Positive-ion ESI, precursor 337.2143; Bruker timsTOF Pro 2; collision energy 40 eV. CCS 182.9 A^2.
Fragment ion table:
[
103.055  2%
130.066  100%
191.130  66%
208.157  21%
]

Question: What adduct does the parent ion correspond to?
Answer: [M+H]+
Question: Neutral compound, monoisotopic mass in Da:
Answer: 336.2062
Question: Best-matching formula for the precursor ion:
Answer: C19H25N6+
Question: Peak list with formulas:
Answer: 208.157 C10H18N5+, 191.130 C10H15N4+, 130.066 C9H8N+
Question: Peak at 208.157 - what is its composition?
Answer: C10H18N5+
Question: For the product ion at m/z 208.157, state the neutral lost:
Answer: C9H7N
Question: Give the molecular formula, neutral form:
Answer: C19H24N6
Question: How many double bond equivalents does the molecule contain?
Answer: 11
Question: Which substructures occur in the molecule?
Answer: secondary amine; aniline nitrogen; benzene ring; indole; pyrrolidine; pyrimidine
Question: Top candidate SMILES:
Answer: C(NCc1ccc2[nH]ccc2c1)C1CCCN1c1cc(NC)ncn1
